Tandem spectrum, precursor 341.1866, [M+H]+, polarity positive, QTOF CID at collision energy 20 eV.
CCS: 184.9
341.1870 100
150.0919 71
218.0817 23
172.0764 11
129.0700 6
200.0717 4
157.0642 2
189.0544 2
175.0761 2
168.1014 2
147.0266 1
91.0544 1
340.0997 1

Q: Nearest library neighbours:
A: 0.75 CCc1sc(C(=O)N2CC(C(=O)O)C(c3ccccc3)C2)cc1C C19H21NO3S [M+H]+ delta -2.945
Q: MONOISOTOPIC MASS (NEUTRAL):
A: 340.1787
Q: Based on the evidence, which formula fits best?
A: C20H24N2O3
Q: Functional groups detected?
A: carboxylic acid; amide; benzene ring; pyrrolidine
Q: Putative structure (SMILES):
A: CCn1c(C)cc(C(=O)N2CC(C(=O)O)C(c3ccccc3)C2)c1C
Q: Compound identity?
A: rac-(3R,4R)-1-(1-ethyl-2,5-dimethyl-1H-pyrrole-3-carbonyl)-4-phenylpyrrolidine-3-carboxylic acid
